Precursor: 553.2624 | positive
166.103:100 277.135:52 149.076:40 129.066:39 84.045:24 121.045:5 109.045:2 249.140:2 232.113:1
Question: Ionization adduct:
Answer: [2M+H]+
Question: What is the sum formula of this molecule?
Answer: C15H17FN2O2
Question: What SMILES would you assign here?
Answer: O=C1CCC(C(=O)NCC2(c3ccc(F)cc3)CC2)N1
Question: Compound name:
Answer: (2R)-N-{[1-(4-fluorophenyl)cyclopropyl]methyl}-5-oxopyrrolidine-2-carboxamide
Question: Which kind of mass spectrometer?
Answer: Bruker timsTOF Pro 2
Question: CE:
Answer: 40 eV
Question: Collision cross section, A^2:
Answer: 226.9
